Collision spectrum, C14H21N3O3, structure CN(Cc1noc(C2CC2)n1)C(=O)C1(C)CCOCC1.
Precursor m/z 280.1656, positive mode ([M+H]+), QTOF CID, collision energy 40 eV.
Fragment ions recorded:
intense (above 30% of base peak): 81.0698 [C6H9+],99.0805 [C6H11O+] | moderate (5-30%): 69.0699 [C5H9+],79.0543 [C6H7+] | faint (below 5%): 71.0847 [C5H11+],77.0378 [C6H5+]
